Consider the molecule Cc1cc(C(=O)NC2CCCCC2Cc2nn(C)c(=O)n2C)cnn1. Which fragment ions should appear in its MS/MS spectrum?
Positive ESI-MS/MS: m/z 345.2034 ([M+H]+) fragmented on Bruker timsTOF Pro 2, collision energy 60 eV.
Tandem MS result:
# mass/charge,RelativeIntensity (%)
126.0670,100
95.0610,16
138.0671,15
81.0705,15
121.0400,10
93.0455,8
79.0551,7
140.0826,5
128.0827,5
69.0457,5
208.1449,4
180.1136,4
